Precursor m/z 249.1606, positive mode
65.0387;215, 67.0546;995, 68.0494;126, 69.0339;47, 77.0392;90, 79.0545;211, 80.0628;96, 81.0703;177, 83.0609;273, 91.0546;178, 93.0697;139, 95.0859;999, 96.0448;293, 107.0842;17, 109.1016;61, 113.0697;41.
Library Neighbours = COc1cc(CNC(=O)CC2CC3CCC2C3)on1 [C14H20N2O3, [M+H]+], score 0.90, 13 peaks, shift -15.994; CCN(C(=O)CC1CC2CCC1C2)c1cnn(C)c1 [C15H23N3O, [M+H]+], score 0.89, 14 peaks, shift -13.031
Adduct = [M+H]+
Formula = C14H20N2O2
Precursor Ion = C14H21N2O2+
Rdbe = 6
Smiles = C1CC(c2noc(CC3CC4CCC3C4)n2)CO1
Name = 5-({bicyclo[2.2.1]heptan-2-yl}methyl)-3-(oxolan-3-yl)-1,2,4-oxadiazole
Instrument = Bruker timsTOF Pro 2
Collision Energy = 60 eV
Ccs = 158.6
